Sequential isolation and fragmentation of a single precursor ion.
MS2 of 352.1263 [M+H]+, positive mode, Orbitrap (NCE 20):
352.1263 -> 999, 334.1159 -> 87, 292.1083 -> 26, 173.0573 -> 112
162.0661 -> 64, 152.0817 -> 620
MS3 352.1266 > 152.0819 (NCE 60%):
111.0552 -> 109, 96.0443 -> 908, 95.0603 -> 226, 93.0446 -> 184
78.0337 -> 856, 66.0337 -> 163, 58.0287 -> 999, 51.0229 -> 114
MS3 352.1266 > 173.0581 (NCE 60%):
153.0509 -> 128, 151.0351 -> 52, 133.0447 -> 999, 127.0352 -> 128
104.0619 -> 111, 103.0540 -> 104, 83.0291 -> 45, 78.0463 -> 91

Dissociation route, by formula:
C17H17F3N3O2+ -(C10H7F3O)-> C7H10N3O+
C17H17F3N3O2+ -(C8H9N3O2)-> C9H8F3+
- Candidate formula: C17H16F3N3O2
- Inferred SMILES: N(C)C(=O)c1ccc(NC(=O)C(C)c2ccc(C(F)(F)F)cc2)nc1
